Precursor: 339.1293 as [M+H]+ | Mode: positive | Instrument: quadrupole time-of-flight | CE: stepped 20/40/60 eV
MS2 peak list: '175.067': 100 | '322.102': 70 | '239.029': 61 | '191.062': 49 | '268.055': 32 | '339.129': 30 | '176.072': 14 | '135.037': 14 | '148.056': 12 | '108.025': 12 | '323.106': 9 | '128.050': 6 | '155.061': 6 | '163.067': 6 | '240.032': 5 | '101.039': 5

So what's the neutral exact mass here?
338.1213
Elemental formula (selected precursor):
C15H20FN4O2S+
Major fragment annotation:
322.102 C15H17FN3O2S+; 268.055 C11H11FN3O2S+; 239.029 C10H8FN2O2S+; 175.067 C10H8FN2+; 155.061 C10H7N2+
Ion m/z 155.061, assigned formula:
C10H7N2+
Elemental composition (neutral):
C15H19FN4O2S
Which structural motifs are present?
primary amine; sulfonamide; benzene ring; piperidine; pyrazole; aryl fluoride
Structure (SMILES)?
C1CC(N)CCN1S(=O)(=O)c1ccc(-n2cc(C)cn2)c(F)c1
Name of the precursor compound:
1-[3-fluoro-4-(4-methyl-1H-pyrazol-1-yl)benzenesulfonyl]piperidin-4-amine
